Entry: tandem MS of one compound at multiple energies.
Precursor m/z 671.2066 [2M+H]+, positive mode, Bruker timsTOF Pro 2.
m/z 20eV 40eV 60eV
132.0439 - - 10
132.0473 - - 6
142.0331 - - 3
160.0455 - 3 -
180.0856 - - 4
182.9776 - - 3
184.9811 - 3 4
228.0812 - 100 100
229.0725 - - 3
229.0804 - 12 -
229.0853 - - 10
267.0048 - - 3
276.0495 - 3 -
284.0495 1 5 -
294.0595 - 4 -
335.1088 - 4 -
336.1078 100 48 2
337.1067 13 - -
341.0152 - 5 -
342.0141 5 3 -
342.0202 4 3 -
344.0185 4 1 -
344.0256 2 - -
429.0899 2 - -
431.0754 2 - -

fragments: 132.0439 C8H6NO+
formula: C17H18FNO3S
smiles: c1ccc(CS(=O)(=O)C(C)C)cc1NC(=O)c1cccc(F)c1
name: 3-fluoro-N-{3-[(propane-2-sulfonyl)methyl]phenyl}benzamide
